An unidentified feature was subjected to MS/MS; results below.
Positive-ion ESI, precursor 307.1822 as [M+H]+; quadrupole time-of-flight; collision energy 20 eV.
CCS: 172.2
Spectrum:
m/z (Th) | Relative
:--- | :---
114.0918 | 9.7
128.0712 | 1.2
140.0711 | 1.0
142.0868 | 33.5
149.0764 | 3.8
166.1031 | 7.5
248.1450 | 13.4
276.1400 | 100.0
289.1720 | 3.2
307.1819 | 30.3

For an [M+H]+ ion, the uncharged species has mass 307.1822 - 1.0073 = 306.1749 Da.
A 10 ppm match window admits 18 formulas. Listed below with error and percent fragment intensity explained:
C10H23FN8S -0.4 ppm, 62%
C17H23FN2O2 +1.9 ppm, 100%
C7H21F3N8O2 +3.2 ppm, 72%
C12H24ClFN6 +4.6 ppm, 65%
C20H22N2O +5.6 ppm, 71%
Formula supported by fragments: C17H23FN2O2, +1.9 ppm, RDBE 7.
The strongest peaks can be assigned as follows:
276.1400 C16H19FNO2+, loss of methylamine (CH5N)
248.1450 C15H19FNO+, loss of C2H5NO
166.1031 C10H13FN+, loss of C7H11NO2
142.0868 C7H12NO2+, loss of C10H12FN
114.0918 C6H12NO+, loss of C11H12FNO
Give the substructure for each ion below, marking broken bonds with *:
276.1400 *C(=O)CCCCC(=O)N1CCCC1c1cccc(F)c1
248.1450 *CCCCC(=O)N1CCCC1c1cccc(F)c1
166.1031 *N1CCCC1c1cccc(F)c1
142.0868 *C(=O)CCCCC(=O)NC
Record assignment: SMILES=c1(C2CCCN2C(=O)CCCCC(=O)NC)cccc(F)c1; formula=C17H23FN2O2
